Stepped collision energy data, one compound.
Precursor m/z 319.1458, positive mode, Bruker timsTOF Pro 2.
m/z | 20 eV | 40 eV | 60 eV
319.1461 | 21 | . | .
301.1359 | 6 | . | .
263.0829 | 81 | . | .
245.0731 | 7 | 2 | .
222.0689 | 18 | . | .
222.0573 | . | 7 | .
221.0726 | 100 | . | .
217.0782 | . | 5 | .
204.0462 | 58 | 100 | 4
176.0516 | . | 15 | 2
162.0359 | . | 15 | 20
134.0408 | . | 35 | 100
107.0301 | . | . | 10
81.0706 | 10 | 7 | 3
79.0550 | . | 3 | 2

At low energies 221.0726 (C11H10FN2O2+) dominates the spectrum; 134.0408 (C8H5FN+) does so at high energies.
{"adduct": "[M+H]+", "formula": "C17H19FN2O3", "smiles": "Cc1oc(-c2ccccc2F)nc1C(=O)NC1COC(C)(C)C1", "name": "N-(5,5-dimethyloxolan-3-yl)-2-(2-fluorophenyl)-5-methyl-1,3-oxazole-4-carboxamide"}
